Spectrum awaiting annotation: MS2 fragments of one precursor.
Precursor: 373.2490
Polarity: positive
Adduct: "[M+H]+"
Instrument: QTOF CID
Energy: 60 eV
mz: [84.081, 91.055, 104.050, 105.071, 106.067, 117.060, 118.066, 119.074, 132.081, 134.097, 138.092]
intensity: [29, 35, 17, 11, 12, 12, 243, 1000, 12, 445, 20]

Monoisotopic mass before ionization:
372.2413
Elemental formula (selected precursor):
C22H33N2O3+
Which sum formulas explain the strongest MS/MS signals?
134.097 C9H12N+, 119.074 C8H9N+, 118.066 C8H8N+, 91.055 C7H7+
What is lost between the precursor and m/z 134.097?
C13H21NO3
MolecularFormula:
C22H32N2O3
What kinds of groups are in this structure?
amide, lactam, benzene ring, piperidine
Resolved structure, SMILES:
CCc1ccccc1N1CC(C(=O)N2CCC(OCC(C)C)CC2)CC1=O
Name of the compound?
1-(2-ethylphenyl)-4-[4-(2-methylpropoxy)piperidine-1-carbonyl]pyrrolidin-2-one
